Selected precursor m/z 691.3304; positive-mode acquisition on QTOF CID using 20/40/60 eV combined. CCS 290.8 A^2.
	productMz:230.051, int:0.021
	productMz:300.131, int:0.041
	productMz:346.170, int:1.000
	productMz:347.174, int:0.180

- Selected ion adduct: [2M+H]+
- Formula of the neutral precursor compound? C17H23N5OS
- Determine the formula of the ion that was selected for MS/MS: C34H47N10O2S2+
- What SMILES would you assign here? CCOC(CCNc1ccc2nnc(-c3ccsc3)n2n1)C(C)C
- Library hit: N-(3-ethoxy-4-methylpentyl)-3-(thiophen-3-yl)-[1,2,4]triazolo[4,3-b]pyridazin-6-amine
